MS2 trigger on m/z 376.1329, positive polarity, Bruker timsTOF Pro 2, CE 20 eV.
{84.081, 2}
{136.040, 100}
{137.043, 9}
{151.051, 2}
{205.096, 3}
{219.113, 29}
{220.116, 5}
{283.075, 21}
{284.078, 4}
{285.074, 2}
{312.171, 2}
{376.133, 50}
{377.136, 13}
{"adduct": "[M+H]+", "formula": "C18H21N3O4S", "precursor_ion": "C18H22N3O4S+", "fragments": "283.075 C12H15N2O4S+; 219.113 C12H15N2O2+; 136.040 C7H6NO2+", "rdbe": "10", "smiles": "COc1ncccc1C(=O)N1CCCC(S(=O)(=O)Nc2ccccc2)C1"}
